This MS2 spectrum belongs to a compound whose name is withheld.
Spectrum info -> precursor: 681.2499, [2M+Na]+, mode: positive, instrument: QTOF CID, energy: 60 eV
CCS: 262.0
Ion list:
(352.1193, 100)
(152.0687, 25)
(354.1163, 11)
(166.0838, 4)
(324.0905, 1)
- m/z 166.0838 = C7H13NNaO2+
- MolecularFormula: C15H23NO5S
- Substructure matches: ester, methoxy, sulfonamide, benzene ring
- Compound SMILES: CCOC(=O)CN(C(C)C)S(=O)(=O)c1ccc(OC)cc1C
